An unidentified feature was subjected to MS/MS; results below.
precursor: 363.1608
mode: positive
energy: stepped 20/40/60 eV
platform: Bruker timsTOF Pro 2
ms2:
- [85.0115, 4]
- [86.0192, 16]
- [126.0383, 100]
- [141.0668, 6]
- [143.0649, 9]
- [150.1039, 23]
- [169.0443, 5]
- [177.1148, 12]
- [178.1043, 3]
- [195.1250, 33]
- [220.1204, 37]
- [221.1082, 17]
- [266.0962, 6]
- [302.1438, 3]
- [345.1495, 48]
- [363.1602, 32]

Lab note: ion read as [M+H]+, so M = 363.1608 - 1.0073 = 362.1535 Da.
10 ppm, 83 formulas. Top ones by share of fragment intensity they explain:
C13H23FN6O3S -0.3 ppm, 100%
C14H27N4O3PS -1.7 ppm, 100%
C16H22N6O2S +2.8 ppm, 100%
Candidate C16H22N6O2S preferred (+2.8 ppm, RDBE 9); candidates such as C13H23FN6O3S achieve the same coverage only with more heteroatom kinds.
Fragment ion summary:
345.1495 C16H21N6OS+, loss of water (H2O)
220.1204 C10H14N5O+, loss of C6H9NOS
195.1250 C9H15N4O+, loss of C7H8N2OS
150.1039 C8H12N3+, loss of C8H11N3O2S
126.0383 C6H8NS+, loss of C10H15N5O2
Each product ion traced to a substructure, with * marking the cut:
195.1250 *NC1CCCN(c2ccn(C)n2)C1=O
126.0383 *Cc1nc(C)c(C)s1
With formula C16H22N6O2S, the structure that explains the spectrum is Cc1nc(CNC(=O)NC2CCCN(c3ccn(C)n3)C2=O)sc1C.
